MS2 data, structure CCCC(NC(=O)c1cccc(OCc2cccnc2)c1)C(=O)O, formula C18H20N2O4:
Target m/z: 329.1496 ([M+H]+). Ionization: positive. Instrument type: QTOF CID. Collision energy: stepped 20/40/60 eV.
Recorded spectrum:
dominant [>30%]: [212.0720 [C13H10NO2+]]
intermediate [5-30%]: [92.0500 [C6H6N+] 93.0573 [C6H7N+] 156.0817 [C11H10N+] 184.0766 [C12H10NO+] 230.0818 [C13H12NO3+] 283.1440 [C17H19N2O2+] 329.1496 [C18H21N2O4+]]
minor [<5%]: [129.0704 154.0660 [C11H8N+]]
CCS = 173.5
